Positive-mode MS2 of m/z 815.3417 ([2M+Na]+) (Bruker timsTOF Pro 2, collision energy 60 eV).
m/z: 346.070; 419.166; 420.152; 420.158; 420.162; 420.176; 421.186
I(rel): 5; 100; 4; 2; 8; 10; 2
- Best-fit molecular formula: C19H23F3N4O2
